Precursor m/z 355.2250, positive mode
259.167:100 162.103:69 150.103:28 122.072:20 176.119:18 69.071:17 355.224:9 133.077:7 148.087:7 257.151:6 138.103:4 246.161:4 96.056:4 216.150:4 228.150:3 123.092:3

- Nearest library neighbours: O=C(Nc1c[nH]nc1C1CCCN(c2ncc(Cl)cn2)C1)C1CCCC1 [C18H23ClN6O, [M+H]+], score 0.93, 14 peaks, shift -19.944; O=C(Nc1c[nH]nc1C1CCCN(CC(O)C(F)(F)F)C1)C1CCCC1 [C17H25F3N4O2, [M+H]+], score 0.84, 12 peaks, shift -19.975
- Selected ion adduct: [M+H]+
- Formula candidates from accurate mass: C19H26N6O (+2.6 ppm), C13H28F2N6O3 (-3.9 ppm), C16H32F2N2O2S (+7.0 ppm); 33 CHNOPSFCl formulas within 10 ppm
- what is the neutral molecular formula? C19H26N6O
- Can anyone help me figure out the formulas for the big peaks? 259.167 C13H19N6+, 176.119 C10H14N3+, 162.103 C9H12N3+, 150.103 C8H12N3+, 122.072 C6H8N3+
- What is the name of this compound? N-{3-[1-(6-methylpyrazin-2-yl)piperidin-3-yl]-1H-pyrazol-4-yl}cyclopentanecarboxamide
- Enter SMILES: c1(NC(=O)C2CCCC2)c[nH]nc1C1CCCN(c2cncc(C)n2)C1
- Instrument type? Bruker timsTOF Pro 2
- Collision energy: 40 eV
- Collision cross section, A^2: 186.8
